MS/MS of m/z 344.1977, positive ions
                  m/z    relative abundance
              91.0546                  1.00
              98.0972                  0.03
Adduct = [M+H]+
Neutral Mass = 343.1896
Candidate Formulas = C19H25N3O3 (+2.4 ppm), C9H26FN9O2S (-2.9 ppm), C19H28ClF2N (+7.5 ppm); 39 CHNOPSFCl formulas within 10 ppm
Formula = C19H25N3O3
Fragments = 98.0972 C6H12N+, 91.0546 C7H7+
Smiles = NC(=O)CN(C(=O)C1CC(=O)N(Cc2ccccc2)C1)C1CCCC1
Instrument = Bruker timsTOF Pro 2
Collision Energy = 60 eV
Ccs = 181.8
